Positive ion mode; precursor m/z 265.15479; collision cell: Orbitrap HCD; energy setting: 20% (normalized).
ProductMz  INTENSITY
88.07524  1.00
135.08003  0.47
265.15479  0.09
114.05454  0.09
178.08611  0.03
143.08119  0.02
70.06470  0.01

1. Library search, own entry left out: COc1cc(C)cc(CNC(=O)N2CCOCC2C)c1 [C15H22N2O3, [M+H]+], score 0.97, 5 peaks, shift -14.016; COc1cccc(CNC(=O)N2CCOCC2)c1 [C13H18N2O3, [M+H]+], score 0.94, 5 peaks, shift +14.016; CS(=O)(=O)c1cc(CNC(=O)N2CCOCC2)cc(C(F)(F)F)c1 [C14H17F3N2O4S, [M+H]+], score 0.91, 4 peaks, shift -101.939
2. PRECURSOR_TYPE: [M+H]+
3. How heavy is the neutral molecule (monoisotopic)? 264.1474
4. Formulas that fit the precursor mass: C14H20N2O3 (+0.5 ppm), C7H20N8OS (-2.1 ppm), C9H21ClN6O (+3.7 ppm), C8H21N6O2P (+4.4 ppm); 6 CHNOPSFCl formulas within 5 ppm
5. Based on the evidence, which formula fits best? C14H20N2O3
6. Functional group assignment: methoxy; urea; benzene ring; morpholine
7. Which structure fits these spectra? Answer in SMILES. COc1cc(C)cc(CNC(=O)N2CCOCC2)c1
